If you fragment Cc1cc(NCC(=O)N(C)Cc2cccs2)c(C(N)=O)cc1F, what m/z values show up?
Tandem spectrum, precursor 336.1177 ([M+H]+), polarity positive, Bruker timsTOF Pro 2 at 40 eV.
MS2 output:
strong (>30%): 97.0108 [C5H5S+]
medium (5-30%): 99.0065 164.0513 [C9H7FNO+]
CCS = 176.1
